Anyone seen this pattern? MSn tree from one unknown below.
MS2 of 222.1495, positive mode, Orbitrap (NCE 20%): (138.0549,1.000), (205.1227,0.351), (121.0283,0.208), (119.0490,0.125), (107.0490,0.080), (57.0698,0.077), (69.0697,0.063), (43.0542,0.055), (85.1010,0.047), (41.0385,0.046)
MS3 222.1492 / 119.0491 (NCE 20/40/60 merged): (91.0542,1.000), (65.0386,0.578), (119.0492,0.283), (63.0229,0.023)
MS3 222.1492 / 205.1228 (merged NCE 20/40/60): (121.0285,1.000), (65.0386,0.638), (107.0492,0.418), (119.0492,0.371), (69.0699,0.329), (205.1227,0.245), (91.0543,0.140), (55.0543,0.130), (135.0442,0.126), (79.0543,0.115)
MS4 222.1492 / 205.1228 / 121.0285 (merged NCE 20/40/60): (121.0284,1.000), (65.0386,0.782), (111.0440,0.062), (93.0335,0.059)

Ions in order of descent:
C13H20NO2+, minus C5H13NO gives C8H7O+
C13H20NO2+, minus H3N gives C13H17O2+, minus C6H12 gives C7H5O2+
adduct: [M+H]+
formula: C13H19NO2
class: Phenol ethers
smiles: CCCCCCOc1ccccc1C(N)=O
name: exalamide
